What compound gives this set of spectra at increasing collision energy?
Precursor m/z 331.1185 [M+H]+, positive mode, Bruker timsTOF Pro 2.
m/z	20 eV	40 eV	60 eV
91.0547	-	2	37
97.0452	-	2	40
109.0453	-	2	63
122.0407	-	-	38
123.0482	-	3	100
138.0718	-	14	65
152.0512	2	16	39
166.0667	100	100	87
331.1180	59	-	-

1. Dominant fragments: 166.0667 C9H9FNO+; 152.0512 C8H7FNO+; 138.0718 C8H9FN+; 109.0453 C7H6F+; 97.0452 C6H6F+
2. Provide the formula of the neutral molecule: C14H14F4N4O
3. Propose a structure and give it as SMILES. Fc1cc(C(=O)Nc2cnn(CC(F)(F)F)c2)ccc1N(C)C
4. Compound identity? 4-(dimethylamino)-3-fluoro-N-[1-(2,2,2-trifluoroethyl)-1H-pyrazol-4-yl]benzamide
